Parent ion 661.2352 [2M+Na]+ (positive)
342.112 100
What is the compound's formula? C17H18FNO4
Which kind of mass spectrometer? Bruker timsTOF Pro 2
Which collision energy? 20/40/60 eV combined
Collision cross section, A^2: 254.1
